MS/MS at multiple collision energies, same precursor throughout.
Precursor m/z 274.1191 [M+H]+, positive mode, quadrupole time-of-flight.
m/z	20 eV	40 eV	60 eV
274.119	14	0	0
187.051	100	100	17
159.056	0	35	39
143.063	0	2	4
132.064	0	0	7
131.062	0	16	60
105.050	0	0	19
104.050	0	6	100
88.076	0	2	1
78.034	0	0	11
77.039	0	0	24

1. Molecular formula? C14H15N3O3
2. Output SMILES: c1cc2c(O)c(C(=O)N3CCOCC3)cnc2nc1C
